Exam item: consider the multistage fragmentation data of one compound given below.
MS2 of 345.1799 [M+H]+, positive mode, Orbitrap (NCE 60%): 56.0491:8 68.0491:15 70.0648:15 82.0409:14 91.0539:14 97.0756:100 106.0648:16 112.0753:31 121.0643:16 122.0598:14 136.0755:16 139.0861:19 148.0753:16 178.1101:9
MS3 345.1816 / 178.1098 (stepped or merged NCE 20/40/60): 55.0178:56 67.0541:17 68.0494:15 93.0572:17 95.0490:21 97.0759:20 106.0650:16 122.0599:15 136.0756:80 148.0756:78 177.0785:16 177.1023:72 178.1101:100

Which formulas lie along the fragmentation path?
C19H25N2O4+, minus C9H11O3 gives C10H14N2O+
1. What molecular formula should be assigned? C19H24N2O4
2. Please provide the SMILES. c1cccc(OCC(=O)N2CCN(CC(O)c3ccco3)CC2)c1C
